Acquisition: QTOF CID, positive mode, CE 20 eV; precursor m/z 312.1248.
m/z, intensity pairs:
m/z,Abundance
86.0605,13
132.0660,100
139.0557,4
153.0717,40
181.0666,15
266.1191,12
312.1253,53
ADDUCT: [M+H]+
PRECURSOR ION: C15H19FNO5+
FORMULA: C15H18FNO5
GROUPS: carboxylic acid; amide; methoxy; benzene ring; morpholine; aryl fluoride
SMILES: COc1cccc(CCC(=O)N2CCOC(C(=O)O)C2)c1F
